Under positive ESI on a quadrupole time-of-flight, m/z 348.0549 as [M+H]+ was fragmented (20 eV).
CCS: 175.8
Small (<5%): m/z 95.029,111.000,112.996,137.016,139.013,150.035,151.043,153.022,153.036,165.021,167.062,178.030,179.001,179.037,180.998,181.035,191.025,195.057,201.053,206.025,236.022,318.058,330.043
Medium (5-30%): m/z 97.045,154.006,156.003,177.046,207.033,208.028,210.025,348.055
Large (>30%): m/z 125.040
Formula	C16H11ClFN3O3
Precursor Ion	C16H12ClFN3O3+
Fragments	208.028 C9H7ClN3O+, 125.040 C7H6FO+, 97.045 C6H6F+
Smiles	O=C(COc1ccc(F)cc1)Nc1nonc1-c1ccc(Cl)cc1
